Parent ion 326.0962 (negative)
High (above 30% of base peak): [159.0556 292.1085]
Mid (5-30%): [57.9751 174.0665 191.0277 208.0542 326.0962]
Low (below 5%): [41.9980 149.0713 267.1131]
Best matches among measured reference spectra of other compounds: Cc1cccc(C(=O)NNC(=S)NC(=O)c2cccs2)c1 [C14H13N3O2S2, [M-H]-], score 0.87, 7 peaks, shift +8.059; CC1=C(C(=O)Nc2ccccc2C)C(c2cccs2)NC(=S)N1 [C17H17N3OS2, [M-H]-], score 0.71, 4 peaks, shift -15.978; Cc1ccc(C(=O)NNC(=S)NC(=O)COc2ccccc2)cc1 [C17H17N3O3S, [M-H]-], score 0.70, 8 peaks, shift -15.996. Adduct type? [M-H]-. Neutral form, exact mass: 327.1041. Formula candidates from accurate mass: C17H17N3O2S (-2.1 ppm), C18H18NO3P (+3.2 ppm), C8H16F2N7O3P (+4.4 ppm); 30 CHNOPSFCl formulas within 5 ppm. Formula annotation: C17H17N3O2S. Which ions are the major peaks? 208.0542 C9H10N3OS-, 191.0277 C9H7N2OS-, 149.0713 C8H9N2O-, 57.9751 CNS-. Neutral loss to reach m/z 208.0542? C8H6O. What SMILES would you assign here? Cc1cccc(C(=O)NC(=S)NNC(=O)Cc2ccccc2)c1. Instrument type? Orbitrap ID-X. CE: stepped or merged NCE 20/30/60.
